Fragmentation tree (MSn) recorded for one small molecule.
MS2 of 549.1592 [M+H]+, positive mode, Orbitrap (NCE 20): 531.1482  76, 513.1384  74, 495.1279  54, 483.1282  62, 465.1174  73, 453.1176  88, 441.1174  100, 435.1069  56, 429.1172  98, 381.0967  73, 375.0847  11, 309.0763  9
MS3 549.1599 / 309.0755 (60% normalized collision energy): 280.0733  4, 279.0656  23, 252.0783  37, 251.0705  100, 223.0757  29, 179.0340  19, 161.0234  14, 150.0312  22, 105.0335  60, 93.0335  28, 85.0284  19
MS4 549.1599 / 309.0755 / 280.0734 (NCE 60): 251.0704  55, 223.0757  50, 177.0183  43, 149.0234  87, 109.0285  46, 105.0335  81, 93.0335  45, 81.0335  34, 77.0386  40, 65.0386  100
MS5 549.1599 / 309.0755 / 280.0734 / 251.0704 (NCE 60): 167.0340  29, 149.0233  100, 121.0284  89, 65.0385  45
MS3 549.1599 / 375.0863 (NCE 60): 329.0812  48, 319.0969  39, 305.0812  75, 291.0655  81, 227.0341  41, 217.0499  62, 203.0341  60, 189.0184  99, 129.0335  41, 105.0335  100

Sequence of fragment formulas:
C26H29O13+, minus C8H16O8 gives C18H13O5+, minus CHO gives C17H12O4+, minus CHO gives C16H11O3+
C26H29O13+, minus C4H14O7 gives C22H15O6+
{"formula": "C26H28O13", "class": "Flavonoid glycosides", "name": "Chrysin 6-C-glucoside 8-C-arabinoside", "smiles": "O=c1cc(-c2ccccc2)oc2c(C3OCC(O)C(O)C3O)c(O)c(C3OC(CO)C(O)C(O)C3O)c(O)c12"}
